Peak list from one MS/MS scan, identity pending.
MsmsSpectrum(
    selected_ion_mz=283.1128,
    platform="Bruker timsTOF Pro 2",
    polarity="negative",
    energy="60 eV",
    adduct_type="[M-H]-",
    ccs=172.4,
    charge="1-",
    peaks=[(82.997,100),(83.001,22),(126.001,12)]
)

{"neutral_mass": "284.1195", "precursor_ion": "C13H19N2O3S-", "fragments": "126.001 C5H4NOS-, 82.997 C4H3S-", "formula": "C13H20N2O3S", "rdbe": "5", "groups": "amide; methoxy; thiophene", "smiles": "COC(CNC(=O)c1cc(C(N)=O)cs1)C(C)(C)C", "name": "N2-(2-methoxy-3,3-dimethylbutyl)thiophene-2,4-dicarboxamide"}
